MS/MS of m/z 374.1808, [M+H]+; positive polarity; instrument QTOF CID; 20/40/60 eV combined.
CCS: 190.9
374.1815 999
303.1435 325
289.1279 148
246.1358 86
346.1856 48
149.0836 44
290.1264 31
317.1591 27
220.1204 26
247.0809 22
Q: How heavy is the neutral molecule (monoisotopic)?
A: 373.1726
Q: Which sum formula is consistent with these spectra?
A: C16H22F3N5O2
Q: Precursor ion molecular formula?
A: C16H23F3N5O2+
Q: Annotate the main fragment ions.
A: 346.1856 C15H23F3N5O+, 303.1435 C13H18F3N4O+, 289.1279 C12H16F3N4O+
Q: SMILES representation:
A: CN1CCN(c2cc(N3CC(C(F)(F)F)OC(C)(C)C3)ncn2)CC1=O
